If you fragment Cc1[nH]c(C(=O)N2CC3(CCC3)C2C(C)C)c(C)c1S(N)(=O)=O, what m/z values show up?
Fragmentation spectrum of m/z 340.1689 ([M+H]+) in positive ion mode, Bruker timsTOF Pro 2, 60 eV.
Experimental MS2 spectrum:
136.0401	100
184.0071	82	C7H6NO3S+
201.0335	42
92.0501	32	C6H6N+
81.0705	23	C6H9+
108.0451	20	C6H6NO+
120.0446	15	C7H6NO+
79.0557	14	C6H7+
Ion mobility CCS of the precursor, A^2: 184.4
